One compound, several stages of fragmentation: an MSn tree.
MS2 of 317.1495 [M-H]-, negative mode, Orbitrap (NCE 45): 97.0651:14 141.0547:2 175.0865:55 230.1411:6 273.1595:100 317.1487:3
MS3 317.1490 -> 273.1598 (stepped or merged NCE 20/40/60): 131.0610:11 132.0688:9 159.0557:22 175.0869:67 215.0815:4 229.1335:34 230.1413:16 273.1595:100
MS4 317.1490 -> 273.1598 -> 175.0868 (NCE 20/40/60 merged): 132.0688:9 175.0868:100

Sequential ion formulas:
C17H21N2O4- -(CO2)-> C16H21N2O2- -(C6H10O)-> C10H11N2O-
Which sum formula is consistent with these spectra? C17H22N2O4. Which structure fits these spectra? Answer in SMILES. CC(=O)N1CCc2cc(NC(=O)CC(C)(C)CC(=O)O)ccc21. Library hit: 5-[(1-acetyl-2,3-dihydro-1H-indol-5-yl)amino]-3,3-dimethyl-5-oxopentanoic acid.
